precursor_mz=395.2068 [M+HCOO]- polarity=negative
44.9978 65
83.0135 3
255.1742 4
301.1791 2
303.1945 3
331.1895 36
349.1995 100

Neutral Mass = 350.2093
Candidate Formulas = C15H31ClN4O3 (+0.4 ppm), C20H30O5 (-2.1 ppm), C21H34S2 (-4.6 ppm); 12 CHNOPSFCl formulas within 5 ppm
Formula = C20H30O5
Neutral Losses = CH2O2 (formic acid from the adduct) to 349.1995
Class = Prenol lipids / Terpene lactones
Smiles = C=C1CCC2C(C)(CO)C(O)CCC2(C)C1CC(O)C1=CCOC1=O
Main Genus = Andrographis
Instrument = Orbitrap ID-X
Collision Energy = NCE 15/20/60 merged
